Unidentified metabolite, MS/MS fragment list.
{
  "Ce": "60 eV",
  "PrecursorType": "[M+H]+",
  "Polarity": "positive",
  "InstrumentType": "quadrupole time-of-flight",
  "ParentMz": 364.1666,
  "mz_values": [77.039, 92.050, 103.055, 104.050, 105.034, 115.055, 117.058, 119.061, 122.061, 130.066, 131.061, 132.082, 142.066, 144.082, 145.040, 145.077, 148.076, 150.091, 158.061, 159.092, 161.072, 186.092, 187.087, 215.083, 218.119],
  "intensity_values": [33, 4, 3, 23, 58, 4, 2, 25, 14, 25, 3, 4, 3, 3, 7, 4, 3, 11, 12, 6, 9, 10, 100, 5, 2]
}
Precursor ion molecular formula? C21H22N3O3+. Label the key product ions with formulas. 187.087 C11H11N2O+, 130.066 C9H8N+, 119.061 C7H7N2+, 105.034 C7H5O+, 77.039 C6H5+. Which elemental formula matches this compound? C21H21N3O3. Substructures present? amide; phenol; benzene ring. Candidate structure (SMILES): O=C(CCCc1nnc(-c2ccccc2)o1)N1CCCc2cccc(O)c21.
